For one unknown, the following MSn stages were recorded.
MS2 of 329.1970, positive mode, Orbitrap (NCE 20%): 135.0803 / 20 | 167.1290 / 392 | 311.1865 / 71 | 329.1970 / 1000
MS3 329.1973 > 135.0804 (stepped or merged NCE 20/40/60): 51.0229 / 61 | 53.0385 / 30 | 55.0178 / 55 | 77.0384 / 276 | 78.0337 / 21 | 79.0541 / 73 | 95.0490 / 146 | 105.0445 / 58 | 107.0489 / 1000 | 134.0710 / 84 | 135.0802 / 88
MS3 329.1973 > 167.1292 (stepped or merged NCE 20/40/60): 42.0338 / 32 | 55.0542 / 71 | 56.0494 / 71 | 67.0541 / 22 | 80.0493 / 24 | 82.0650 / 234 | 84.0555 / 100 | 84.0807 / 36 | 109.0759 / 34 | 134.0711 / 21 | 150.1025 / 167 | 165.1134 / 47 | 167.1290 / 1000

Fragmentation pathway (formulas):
C18H25N4O2+ -(C9H14N4O)-> C9H11O+
C18H25N4O2+ -(C10H10O2)-> C8H15N4+
In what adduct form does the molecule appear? [M+H]+. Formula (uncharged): C18H24N4O2. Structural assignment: CCOc1ccc(CC(=O)N2CCC(c3nncn3C)CC2)cc1. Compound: 2-(4-ETHOXYPHENYL)-1-[4-(4-METHYL-4H-1,2,4-TRIAZOL-3-YL)PIPERIDIN-1-YL]ETHAN-1-ONE.
